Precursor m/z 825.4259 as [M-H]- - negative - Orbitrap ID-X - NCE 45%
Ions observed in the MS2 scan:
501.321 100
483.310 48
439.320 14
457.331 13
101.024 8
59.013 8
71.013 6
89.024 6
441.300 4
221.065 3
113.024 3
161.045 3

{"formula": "C42H66O16", "fragments": "501.321 C30H45O6-; 483.310 C30H43O5-; 439.320 C29H43O3-", "class": "Terpene glycosides", "smiles": "CC1CCC2(C(=O)OC3OC(COC4OC(CO)C(O)C(O)C4O)C(O)C(O)C3O)CCC3(C)C(=CCC4C5(C)CCC(O)C(C)(C(=O)O)C5CCC43C)C2C1(C)O"}
